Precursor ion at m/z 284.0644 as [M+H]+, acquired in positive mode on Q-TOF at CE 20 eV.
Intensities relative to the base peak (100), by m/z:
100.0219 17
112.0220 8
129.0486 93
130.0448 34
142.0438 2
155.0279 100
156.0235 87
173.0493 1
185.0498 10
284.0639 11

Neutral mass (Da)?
283.0562
What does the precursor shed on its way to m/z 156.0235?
C5H8N2S
Candidate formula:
C10H13N5OS2
How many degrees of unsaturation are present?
7
Functional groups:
urea, thiazole
Q: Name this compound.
3-(5-ethyl-1,3,4-thiadiazol-2-yl)-1-[(2-methyl-1,3-thiazol-5-yl)methyl]urea
Elucidated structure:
CCc1nnc(NC(=O)NCc2cnc(C)s2)s1
